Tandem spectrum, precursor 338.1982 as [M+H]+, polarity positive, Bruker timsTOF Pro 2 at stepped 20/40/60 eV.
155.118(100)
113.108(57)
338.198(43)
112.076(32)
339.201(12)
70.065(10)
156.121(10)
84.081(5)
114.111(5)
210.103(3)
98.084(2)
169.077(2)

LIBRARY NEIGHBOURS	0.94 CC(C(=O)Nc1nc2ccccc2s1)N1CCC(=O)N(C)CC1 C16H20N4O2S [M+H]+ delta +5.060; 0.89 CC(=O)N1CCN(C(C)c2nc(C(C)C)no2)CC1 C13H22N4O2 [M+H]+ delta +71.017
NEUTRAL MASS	337.1903
CANDIDATE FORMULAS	C16H32FNOS2 (0.0 ppm), C19H23N5O (+2.0 ppm), C15H31NO5S (-4.1 ppm); 23 CHNOPSFCl formulas within 10 ppm
FORMULA	C19H23N5O
FRAGMENTS	155.118 C8H15N2O+, 113.108 C6H13N2+, 112.076 C6H10NO+, 84.081 C5H10N+, 70.065 C4H8N+
RDBE	11
SMILES	CC(=O)N1CCN(CCNc2c(C#N)cnc3c(C)cccc23)CC1
NAME	4-{[2-(4-acetylpiperazin-1-yl)ethyl]amino}-8-methylquinoline-3-carbonitrile
